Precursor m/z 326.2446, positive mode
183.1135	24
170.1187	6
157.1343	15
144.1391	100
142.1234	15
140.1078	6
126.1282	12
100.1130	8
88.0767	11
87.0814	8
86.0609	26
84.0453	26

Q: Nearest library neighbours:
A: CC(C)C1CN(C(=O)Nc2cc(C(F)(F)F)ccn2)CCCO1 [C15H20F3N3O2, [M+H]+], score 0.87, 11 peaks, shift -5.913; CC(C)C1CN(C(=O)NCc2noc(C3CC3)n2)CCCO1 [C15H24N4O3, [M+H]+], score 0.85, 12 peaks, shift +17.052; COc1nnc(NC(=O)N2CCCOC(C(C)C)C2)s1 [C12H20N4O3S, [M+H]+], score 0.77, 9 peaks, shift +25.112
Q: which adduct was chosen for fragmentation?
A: [M+H]+
Q: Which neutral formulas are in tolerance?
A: C10H31N9OS (+0.3 ppm), C17H31N3O3 (+2.4 ppm), C17H31F4N (-6.0 ppm), C17H34ClF2N (+7.8 ppm), C22H31NO (-10.0 ppm); 13 CHNOPSFCl formulas within 10 ppm
Q: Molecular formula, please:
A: C17H31N3O3
Q: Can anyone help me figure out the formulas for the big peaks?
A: 183.1135 C9H15N2O2+; 157.1343 C8H17N2O+; 144.1391 C8H18NO+; 86.0609 C4H8NO+; 84.0453 C4H6NO+
Q: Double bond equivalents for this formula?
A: 4
Q: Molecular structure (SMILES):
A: CCCN1CC(CNC(=O)N2CCCOC(C(C)C)C2)CC1=O
Q: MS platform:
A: Bruker timsTOF Pro 2
Q: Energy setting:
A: 40 eV
Q: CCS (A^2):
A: 172.0
